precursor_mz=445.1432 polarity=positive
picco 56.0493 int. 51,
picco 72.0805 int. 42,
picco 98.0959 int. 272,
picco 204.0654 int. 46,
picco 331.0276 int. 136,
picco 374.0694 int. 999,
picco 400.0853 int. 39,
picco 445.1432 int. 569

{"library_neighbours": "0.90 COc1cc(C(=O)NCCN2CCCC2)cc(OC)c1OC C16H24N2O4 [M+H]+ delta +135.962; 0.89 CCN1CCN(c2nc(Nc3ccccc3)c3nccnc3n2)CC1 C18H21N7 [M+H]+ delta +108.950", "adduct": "[M+H]+", "neutral_mass": "444.1364", "formula": "C22H22ClFN4O3", "fragments": "374.0694 C21H13ClN3O2+, 331.0276 C16H9ClFN2O3+, 98.0959 C6H12N+, 72.0805 C4H10N+, 56.0493 C3H6N+", "smiles": "CCN1CCN(c2nc3cc(C(=O)OC)ccc3c(=O)n2-c2ccc(F)c(Cl)c2)CC1", "name": "methyl 3-(3-chloro-4-fluorophenyl)-2-(4-ethylpiperazin-1-yl)-4-oxo-3,4-dihydroquinazoline-7-carboxylate", "instrument": "Orbitrap ID-X", "collision_energy": "NCE 20/30/60 merged"}
